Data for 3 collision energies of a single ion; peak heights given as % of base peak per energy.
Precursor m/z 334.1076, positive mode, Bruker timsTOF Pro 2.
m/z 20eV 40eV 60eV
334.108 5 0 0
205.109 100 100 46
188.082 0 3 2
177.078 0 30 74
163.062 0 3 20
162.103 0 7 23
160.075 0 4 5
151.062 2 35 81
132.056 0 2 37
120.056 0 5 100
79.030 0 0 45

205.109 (C10H13N4O+) is most intense at low collision energy but is overtaken by 120.056 (C6H6N3+) at high collision energy.
adduct: [M+H]+
formula: C15H16ClN5O2
smiles: NC(=O)c1ccc(N2CCCC(Oc3ccc(Cl)cn3)C2)nn1
